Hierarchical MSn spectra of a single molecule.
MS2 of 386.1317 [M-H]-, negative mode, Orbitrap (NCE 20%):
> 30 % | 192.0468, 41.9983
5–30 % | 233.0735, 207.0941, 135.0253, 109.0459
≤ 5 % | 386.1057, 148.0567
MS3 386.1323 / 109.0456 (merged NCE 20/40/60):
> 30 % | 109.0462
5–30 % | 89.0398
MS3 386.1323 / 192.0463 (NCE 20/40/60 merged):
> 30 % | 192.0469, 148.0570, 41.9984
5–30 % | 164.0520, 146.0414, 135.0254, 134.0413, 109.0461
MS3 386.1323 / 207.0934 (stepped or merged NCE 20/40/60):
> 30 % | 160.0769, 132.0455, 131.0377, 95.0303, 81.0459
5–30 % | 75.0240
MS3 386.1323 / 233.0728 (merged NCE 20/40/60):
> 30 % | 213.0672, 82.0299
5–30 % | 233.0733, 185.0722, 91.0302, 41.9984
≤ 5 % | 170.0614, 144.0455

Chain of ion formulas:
C20H18F2N3O3-, minus C13H12FN3O3 gives C7H6F-
C20H18F2N3O3-, minus C10H11FN2O gives C10H7FNO2-
C20H18F2N3O3-, minus C9H6FNO2 gives C11H12FN2O-
C20H18F2N3O3-, minus C8H8FNO gives C12H10FN2O2-
Candidate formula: C20H19F2N3O3. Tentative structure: O=C(Cc1cccc(F)c1)NCC(=O)N1CCNC(=O)C1c1ccccc1F.
